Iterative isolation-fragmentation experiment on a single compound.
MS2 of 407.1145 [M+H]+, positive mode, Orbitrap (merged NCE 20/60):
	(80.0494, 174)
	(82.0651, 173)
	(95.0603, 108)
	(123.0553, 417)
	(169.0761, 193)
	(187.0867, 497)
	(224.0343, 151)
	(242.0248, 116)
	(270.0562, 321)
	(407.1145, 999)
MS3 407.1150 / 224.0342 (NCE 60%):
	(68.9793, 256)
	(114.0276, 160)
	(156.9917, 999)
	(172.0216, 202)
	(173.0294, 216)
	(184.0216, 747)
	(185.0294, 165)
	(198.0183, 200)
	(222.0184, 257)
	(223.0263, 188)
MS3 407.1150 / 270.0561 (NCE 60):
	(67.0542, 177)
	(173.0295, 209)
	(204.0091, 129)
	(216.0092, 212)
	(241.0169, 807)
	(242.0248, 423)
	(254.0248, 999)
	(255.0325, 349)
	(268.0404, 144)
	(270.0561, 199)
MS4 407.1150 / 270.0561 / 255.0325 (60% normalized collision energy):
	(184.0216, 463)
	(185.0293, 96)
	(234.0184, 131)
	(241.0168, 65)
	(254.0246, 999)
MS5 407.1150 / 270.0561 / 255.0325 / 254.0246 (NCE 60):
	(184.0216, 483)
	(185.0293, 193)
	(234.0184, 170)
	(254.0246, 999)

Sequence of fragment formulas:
C19H18F3N4OS+, minus C8H10FN3O gives C11H8F2NS+
C19H18F3N4OS+, minus C6H7N3O gives C13H11F3NS+, minus CH3 gives C12H8F3NS+, minus H gives C12H7F3NS+
formula: C19H17F3N4OS
smiles: NC(=O)c1cnccc1N1CCC(c2nc3cc(C(F)(F)F)ccc3s2)CC1
